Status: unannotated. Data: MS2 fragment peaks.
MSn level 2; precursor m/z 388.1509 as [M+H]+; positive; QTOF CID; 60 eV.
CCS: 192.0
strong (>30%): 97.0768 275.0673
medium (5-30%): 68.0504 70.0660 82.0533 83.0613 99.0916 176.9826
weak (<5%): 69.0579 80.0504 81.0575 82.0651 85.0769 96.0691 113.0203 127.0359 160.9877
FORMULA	C17H23F2N3O3S
SMILES	O=C(CN1CCN(S(=O)(=O)c2cc(F)ccc2F)CC1)N1CCCCC1
